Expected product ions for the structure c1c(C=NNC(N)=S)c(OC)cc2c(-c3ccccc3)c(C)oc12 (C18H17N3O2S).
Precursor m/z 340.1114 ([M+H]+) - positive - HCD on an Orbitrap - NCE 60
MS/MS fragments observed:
75.001:13[CH3N2S+] 103.054:15 165.070:17 166.078:15 172.039:18 177.070:14[C14H9+] 178.078:28[C14H10+] 179.086:15[C14H11+] 191.086:21[C15H11+] 194.073:13[C14H10O+] 205.065:13[C15H9O+] 219.081:39[C16H11O+] 220.089:100 221.097:38[C16H13O+] 236.107:29[C16H14NO+] 237.092:36[C16H13O2+] 248.071:33[C16H10NO2+] 249.080:28 251.095:30[C16H13NO2+] 264.102:22[C17H14NO2+]
